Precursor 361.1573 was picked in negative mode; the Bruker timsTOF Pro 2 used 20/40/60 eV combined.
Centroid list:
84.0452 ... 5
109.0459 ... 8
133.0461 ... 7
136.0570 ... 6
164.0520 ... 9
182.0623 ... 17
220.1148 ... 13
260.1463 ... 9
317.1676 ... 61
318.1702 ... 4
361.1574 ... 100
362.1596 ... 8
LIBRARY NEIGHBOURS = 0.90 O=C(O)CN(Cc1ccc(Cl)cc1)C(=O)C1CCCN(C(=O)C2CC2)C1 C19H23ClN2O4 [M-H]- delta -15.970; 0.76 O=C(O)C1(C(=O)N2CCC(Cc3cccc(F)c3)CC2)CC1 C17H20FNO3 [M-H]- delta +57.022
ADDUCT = [M-H]-
CANDIDATE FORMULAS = C19H29ClF2S (-0.2 ppm), C19H23FN2O4 (+1.1 ppm), C14H24ClFN6O2 (+3.4 ppm), C17H28FO5P (-3.5 ppm); 73 CHNOPSFCl formulas within 10 ppm
FORMULA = C19H23FN2O4
PRECURSOR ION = C19H22FN2O4-
FRAGMENTS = 317.1676 C18H22FN2O2-; 220.1148 C13H15FNO-; 182.0623 C9H9FNO2-; 164.0520 C9H7FNO-; 109.0459 C7H6F-
SMILES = O=C(O)CN(Cc1ccc(F)cc1)C(=O)C1CCCN(C(=O)C2CC2)C1
